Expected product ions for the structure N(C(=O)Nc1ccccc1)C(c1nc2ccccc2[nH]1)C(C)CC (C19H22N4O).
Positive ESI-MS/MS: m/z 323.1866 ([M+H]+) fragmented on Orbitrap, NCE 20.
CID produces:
strong at m/z 187.123	204.149.
medium at m/z 230.129	323.185.
